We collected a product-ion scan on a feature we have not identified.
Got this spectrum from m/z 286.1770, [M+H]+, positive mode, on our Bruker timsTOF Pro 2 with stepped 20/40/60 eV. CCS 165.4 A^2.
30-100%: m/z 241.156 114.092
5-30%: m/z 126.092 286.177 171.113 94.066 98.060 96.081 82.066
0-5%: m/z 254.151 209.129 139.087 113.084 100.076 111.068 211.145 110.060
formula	C13H23N3O4
smiles	COCC1(C(N)=O)CCCN1CC(=O)N1CCOCC1
